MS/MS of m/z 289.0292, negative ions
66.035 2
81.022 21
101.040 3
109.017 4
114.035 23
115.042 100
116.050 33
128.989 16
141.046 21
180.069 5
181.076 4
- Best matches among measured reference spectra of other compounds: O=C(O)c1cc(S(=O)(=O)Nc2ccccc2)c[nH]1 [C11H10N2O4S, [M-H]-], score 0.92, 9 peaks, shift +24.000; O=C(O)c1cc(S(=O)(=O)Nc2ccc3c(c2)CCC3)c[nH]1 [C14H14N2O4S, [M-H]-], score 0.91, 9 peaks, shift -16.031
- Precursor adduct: [M-H]-
- Formula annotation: C13H10N2O4S
- Substructures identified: carboxylic acid, aniline nitrogen, sulfonamide, benzene ring, alkyne
- Translate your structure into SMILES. C#Cc1cccc(NS(=O)(=O)c2c[nH]c(C(=O)O)c2)c1
- Which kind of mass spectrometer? Bruker timsTOF Pro 2
- Collision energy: 40 eV
- CCS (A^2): 161.3
